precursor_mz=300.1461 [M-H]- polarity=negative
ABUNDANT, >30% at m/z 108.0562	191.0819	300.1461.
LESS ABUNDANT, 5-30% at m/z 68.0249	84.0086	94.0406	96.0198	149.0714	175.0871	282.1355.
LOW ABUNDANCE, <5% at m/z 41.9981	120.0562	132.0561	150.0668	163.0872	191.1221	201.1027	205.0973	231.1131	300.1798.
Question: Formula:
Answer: C15H19N5O2
Question: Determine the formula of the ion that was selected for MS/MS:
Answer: C15H18N5O2-
Question: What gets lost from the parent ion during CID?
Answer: H2O (water) to 282.1355
Question: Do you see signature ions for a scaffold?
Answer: 41.9981 = cyanate
Question: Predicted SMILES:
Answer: CCc1cnccc1C(=O)NCC1CCC(c2ncn[nH]2)O1
Question: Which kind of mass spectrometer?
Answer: Orbitrap ID-X
Question: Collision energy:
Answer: 30% (normalized)
